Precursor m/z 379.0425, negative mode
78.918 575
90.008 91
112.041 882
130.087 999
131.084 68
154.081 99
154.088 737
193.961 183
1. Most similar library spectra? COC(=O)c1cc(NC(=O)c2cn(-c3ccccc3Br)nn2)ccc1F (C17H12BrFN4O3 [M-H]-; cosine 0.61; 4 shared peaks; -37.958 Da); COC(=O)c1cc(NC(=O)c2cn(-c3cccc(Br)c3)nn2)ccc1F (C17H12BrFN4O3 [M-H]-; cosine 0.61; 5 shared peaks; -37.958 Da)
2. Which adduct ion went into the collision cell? [M-H]-
3. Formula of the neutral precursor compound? C15H17BrN4O3
4. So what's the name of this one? 3-{1-[1-(2-bromophenyl)-1H-1,2,3-triazol-4-yl]-N-(propan-2-yl)formamido}propanoic acid
5. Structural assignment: CC(C)N(CCC(=O)O)C(=O)c1cn(-c2ccccc2Br)nn1
6. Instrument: Bruker timsTOF Pro 2
7. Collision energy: 40 eV
8. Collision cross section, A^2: 189.0
